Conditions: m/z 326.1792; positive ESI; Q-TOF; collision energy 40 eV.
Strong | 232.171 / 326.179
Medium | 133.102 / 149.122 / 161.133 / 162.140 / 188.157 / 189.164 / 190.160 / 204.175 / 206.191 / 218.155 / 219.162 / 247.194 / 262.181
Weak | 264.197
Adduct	[M+H]+
Formula	C17H27NO3S
Smiles	CS(=O)(=O)CC(=O)N1CCC2(CC1)C1CC3CC(C1)CC2C3
